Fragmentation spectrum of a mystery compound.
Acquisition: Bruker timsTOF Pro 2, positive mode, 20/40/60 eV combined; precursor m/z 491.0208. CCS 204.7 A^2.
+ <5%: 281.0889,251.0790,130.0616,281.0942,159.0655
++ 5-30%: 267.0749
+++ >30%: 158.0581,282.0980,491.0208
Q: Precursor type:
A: [M+Na]+
Q: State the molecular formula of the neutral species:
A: C20H18Cl2N2O5S
Q: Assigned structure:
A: O=C(CN(c1ccccc1OC)S(=O)(=O)c1cc(Cl)ccc1Cl)NCc1ccco1
